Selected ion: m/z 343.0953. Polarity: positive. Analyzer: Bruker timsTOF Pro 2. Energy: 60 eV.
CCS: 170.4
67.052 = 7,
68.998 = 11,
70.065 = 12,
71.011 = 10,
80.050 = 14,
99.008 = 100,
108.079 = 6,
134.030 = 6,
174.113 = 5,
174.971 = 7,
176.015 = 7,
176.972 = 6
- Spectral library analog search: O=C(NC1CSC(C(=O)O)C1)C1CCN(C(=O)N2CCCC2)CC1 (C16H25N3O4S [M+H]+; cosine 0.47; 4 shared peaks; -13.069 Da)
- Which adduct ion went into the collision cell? [M+H]+
- Monoisotopic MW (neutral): 342.0886
- Formula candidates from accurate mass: C14H18N2O6S (-1.6 ppm), C14H21ClF2O3S (+3.6 ppm), C13H8F2N10 (-6.2 ppm), C19H15FO5 (-6.8 ppm); 99 CHNOPSFCl formulas within 10 ppm
- Formula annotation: C14H18N2O6S
- Groups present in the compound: carboxylic acid; amide; sulfonamide; pyrrolidine; furan
- Report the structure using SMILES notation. C1CC(C(=O)N2CCCC2)N(S(=O)(=O)c2ccc(C(=O)O)o2)C1
